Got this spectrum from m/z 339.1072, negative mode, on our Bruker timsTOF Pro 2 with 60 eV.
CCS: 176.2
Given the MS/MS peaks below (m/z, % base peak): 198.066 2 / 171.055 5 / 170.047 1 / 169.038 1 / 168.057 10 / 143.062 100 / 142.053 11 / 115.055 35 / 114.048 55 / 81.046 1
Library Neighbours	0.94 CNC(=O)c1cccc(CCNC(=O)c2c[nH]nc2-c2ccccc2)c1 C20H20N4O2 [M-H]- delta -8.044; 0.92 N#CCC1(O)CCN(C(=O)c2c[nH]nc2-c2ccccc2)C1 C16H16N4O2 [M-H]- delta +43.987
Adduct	[M-H]-
Neutral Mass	340.1147
Formula	C15H15F3N4O2
Groups	amide, benzene ring, pyrazole, trifluoromethyl
Smiles	CN(CC(F)(F)F)C(=O)CNC(=O)c1c[nH]nc1-c1ccccc1
